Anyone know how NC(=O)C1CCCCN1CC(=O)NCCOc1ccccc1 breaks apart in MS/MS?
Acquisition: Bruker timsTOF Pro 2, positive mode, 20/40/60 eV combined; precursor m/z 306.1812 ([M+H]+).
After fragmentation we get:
strong (>30%): 96.081 [C6H10N+] 261.161 [C15H21N2O2+]
medium (5-30%): 84.081 [C5H10N+] 141.103 [C7H13N2O+] 306.182 [C16H24N3O3+]
weak (<5%): 68.050 [C4H6N+] 94.065 [C6H8N+] 113.108 [C6H13N2+]
Collision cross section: 173.3
